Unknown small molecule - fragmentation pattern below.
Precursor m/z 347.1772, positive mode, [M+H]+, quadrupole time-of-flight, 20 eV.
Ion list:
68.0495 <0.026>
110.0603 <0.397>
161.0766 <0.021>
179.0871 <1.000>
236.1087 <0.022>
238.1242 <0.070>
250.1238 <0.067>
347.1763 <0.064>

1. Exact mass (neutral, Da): 346.1693
2. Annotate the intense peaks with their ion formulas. 238.1242 C13H17FNO2+; 179.0871 C11H12FO+; 110.0603 C6H8NO+
3. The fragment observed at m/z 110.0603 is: C6H8NO+
4. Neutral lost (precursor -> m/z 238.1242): C6H7NO
5. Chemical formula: C19H23FN2O3
6. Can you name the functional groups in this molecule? amide; benzene ring; aryl fluoride
7. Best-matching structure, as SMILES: Cc1noc(C)c1CN(C)C(=O)C1(c2cccc(F)c2)CCOCC1
8. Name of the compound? N-[(3,5-dimethyl-1,2-oxazol-4-yl)methyl]-4-(3-fluorophenyl)-N-methyloxane-4-carboxamide
